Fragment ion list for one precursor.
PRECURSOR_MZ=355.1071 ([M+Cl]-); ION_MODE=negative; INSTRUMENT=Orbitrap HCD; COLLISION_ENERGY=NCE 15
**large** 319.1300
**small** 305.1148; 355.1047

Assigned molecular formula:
C16H20N2O5
What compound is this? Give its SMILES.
COc1cc(NC(=O)CN2CCCCCC2=O)ccc1C(=O)O
